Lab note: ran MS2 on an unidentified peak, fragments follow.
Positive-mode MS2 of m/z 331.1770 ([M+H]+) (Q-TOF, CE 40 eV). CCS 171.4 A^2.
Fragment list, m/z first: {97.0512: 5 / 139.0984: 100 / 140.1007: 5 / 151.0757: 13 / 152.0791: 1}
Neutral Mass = 330.1692
Precursor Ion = C17H23N4O3+
Formula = C17H22N4O3
Smiles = COc1ccc(CCC(=O)Nc2nnc3n2CCCC3)cc1OC
